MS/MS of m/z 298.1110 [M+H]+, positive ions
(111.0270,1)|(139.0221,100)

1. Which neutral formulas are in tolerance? C14H19NO4S (+0.8 ppm), C13H17FN3O2P (-1.7 ppm), C18H11N5 (+7.7 ppm), C10H12F5N5 (+8.2 ppm), C13H22Cl2FNO (-8.5 ppm); 33 CHNOPSFCl formulas within 10 ppm
2. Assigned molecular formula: C14H19NO4S
3. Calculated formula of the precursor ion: C14H20NO4S+
4. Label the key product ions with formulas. 139.0221 C7H7OS+
5. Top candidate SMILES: Cc1cc(C(=O)NCC2(C(=O)O)CCOCC2)sc1C
6. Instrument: Bruker timsTOF Pro 2
7. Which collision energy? 40 eV
8. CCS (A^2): 168.8
